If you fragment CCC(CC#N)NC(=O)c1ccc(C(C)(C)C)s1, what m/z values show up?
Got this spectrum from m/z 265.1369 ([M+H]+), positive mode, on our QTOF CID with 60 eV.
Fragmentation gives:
+++ [30-100%]:
91.0550, 105.0706, 110.9906, 124.0347
++ [5-30%]:
77.0397, 79.0551, 84.0034, 97.0113, 106.0782, 109.0115, 111.0270, 123.0270, 136.0224, 139.0583, 152.0298, 167.0535
Ion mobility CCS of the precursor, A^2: 167.8
